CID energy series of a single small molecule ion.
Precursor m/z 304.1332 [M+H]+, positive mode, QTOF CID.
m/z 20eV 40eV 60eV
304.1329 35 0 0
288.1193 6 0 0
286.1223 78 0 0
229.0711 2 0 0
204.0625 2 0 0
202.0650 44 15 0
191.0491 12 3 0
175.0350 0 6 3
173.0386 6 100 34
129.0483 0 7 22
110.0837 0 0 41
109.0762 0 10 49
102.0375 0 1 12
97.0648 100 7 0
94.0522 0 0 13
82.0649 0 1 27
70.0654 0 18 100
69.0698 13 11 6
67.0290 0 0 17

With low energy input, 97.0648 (C6H9O+) is the prominent product ion; with high energy input, 70.0654 (C4H8N+) is.
Fragments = 286.1223 C12H20N3O3S+; 202.0650 C7H12N3O2S+; 173.0386 C6H9N2O2S+; 129.0483 C5H9N2S+; 110.0837 C6H10N2+; 109.0762 C6H9N2+; 102.0375 C4H8NS+; 97.0648 C6H9O+
Formula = C12H21N3O4S
Name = 3-methyl-2-{[2-(propan-2-yl)-1H-imidazole-4-sulfonamido]methyl}butanoic acid
Smiles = CC(C)c1nc(S(=O)(=O)NCC(C(=O)O)C(C)C)c[nH]1
